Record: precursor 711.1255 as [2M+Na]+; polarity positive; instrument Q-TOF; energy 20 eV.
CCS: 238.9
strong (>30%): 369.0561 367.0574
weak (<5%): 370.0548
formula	C16H13ClN4O3
